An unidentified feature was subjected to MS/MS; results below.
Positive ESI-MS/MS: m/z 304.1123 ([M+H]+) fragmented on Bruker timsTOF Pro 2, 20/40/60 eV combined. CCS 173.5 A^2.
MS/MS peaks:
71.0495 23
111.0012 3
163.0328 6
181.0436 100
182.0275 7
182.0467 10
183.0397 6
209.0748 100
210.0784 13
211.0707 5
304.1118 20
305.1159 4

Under [M+H]+, neutral M equals 304.1123 - 1.0073 = 303.1050 Da.
44 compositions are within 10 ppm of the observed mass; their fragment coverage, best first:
C15H17N3O2S +2.9 ppm, 95%
C10H20F2NO5P +1.0 ppm, 94%
C8H14FN9OS +8.0 ppm, 94%
C7H19ClFN7OS +1.9 ppm, 92%
Equal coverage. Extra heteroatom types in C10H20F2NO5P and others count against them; C15H17N3O2S stands (+2.9 ppm, RDBE 9).
Taking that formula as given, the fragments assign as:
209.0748 C10H13N2OS+, loss of C5H5NO
182.0275 C8H8NO2S+, loss of C7H10N2
181.0436 C8H9N2OS+, loss of C7H9NO
163.0328 C8H7N2S+, loss of C7H11NO2
71.0495 C4H7O+, loss of C11H11N3OS
Each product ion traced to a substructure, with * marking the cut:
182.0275 *C(=O)c1csc(C2CCCO2)n1
71.0495 *C1CCCO1
Answer: C15H17N3O2S, CCN(C(=O)c1csc(C2CCCO2)n1)c1ccncc1
